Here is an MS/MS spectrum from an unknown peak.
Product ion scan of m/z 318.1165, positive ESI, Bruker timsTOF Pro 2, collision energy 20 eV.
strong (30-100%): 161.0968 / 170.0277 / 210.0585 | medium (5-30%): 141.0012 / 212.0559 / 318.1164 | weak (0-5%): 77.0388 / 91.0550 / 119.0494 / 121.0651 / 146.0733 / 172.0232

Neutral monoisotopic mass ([M+H]+): 318.1165 - 1.0073 = 317.1092 Da
Accurate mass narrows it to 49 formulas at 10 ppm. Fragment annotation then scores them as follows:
C14H20FNO4S -1.5 ppm, 100%
C17H19NO3S +2.1 ppm, 98%
C14H17F2NO5 +5.5 ppm, 100%
C10H16FN7O2S +6.9 ppm, 100%
In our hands C17H19NO3S and C14H17F2NO5 covered the product ions equally; we went with C17H19NO3S (+2.1 ppm, RDBE 9).
Top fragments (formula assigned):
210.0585 C10H12NO2S+, loss of C7H8O
170.0277 C7H8NO2S+, loss of C10H12O
161.0968 C11H13O+, loss of C6H7NO2S
141.0012 C6H5O2S+, loss of C11H15NO
It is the C17H19NO3S compound drawn as COc1ccccc1C1CCN(S(=O)(=O)c2ccccc2)C1.
